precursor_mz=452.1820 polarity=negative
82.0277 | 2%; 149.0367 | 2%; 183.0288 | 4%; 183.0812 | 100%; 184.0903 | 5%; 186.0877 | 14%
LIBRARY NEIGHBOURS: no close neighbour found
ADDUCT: [M+CH3COO]-
NEUTRAL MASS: 393.1689
CANDIDATE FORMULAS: C19H27ClF3NO2 (-0.2 ppm), C22H23N3O4 (-1.8 ppm), C20H22F3N3O2 (+4.4 ppm), C20H28NO5P (-6.0 ppm), C21H28ClNO4 (-6.5 ppm); 98 CHNOPSFCl formulas within 10 ppm
FORMULA: C22H23N3O4
SMILES: Cc1nnc(C2CC(O)CN2C(=O)COc2ccccc2Cc2ccccc2)o1
INSTRUMENT: Bruker timsTOF Pro 2
COLLISION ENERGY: 40 eV
CCS: 213.6
